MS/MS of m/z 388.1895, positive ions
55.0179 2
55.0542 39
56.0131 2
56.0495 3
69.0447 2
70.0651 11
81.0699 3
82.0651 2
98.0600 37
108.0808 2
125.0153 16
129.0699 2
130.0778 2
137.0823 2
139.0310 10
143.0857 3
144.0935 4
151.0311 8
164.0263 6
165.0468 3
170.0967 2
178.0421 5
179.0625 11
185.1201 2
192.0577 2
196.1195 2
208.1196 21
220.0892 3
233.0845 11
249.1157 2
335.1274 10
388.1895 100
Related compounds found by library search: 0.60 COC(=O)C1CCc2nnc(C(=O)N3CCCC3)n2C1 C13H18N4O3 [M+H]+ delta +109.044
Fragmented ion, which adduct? [M+H]+
So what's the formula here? C20H26ClN5O
Which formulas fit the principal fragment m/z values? 208.1196 C9H14N5O+; 179.0625 C11H12Cl+; 151.0311 C9H8Cl+; 139.0310 C8H8Cl+; 125.0153 C7H6Cl+; 98.0600 C5H8NO+; 70.0651 C4H8N+; 55.0542 C4H7+
What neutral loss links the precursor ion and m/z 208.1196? C11H13Cl
Tentative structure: Cn1c(C(=O)N2CCCC2)nnc1N1CCC(C)(c2cccc(Cl)c2)CC1
Instrument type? Orbitrap ID-X
CE: stepped or merged NCE 20/60
